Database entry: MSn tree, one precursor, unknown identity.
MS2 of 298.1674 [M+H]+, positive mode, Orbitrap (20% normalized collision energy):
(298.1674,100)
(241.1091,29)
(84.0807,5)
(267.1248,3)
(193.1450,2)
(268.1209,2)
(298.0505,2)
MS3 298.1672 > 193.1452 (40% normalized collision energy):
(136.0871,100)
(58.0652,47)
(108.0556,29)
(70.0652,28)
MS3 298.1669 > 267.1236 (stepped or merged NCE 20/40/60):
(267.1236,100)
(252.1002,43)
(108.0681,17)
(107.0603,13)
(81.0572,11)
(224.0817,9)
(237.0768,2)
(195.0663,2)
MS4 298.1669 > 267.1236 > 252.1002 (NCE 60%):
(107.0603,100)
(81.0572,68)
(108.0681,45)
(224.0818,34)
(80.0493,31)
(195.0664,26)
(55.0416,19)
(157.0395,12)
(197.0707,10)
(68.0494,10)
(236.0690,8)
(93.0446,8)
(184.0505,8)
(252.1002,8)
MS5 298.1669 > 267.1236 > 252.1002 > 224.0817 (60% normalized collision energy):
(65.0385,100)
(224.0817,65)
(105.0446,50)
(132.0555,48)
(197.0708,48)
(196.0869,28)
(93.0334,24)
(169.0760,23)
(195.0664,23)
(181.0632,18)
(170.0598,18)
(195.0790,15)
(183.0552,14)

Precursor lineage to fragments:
C16H20N5O+ -(CH5N)-> C15H15N4O+ -(CH3)-> C14H12N4O+ -(CH2N)-> C13H10N3O+
Anyone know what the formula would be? C16H19N5O. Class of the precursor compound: Organonitrogen compounds / Amines. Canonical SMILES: CN1CCN(c2cc3c(nn2)Oc2ccccc2N3C)CC1. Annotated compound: Pipofezine.
